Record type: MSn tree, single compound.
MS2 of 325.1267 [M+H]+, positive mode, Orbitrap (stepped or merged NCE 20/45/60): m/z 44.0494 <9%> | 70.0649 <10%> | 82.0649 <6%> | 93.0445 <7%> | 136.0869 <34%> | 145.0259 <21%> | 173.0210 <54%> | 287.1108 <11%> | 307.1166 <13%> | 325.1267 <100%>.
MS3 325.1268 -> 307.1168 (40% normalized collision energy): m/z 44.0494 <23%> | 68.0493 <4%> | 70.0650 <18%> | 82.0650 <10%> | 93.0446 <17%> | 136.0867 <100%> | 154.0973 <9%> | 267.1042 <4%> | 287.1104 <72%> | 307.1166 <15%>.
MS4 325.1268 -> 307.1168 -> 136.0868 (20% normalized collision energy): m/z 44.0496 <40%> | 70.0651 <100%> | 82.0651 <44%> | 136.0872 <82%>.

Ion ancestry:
C15H16F3N4O+ -(H2O)-> C15H14F3N4+ -(C8H4F3N)-> C7H10N3+
Suggest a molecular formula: C15H15F3N4O
Structure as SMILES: CN(C)c1ccnc(CNC(=O)c2ccccc2C(F)(F)F)n1
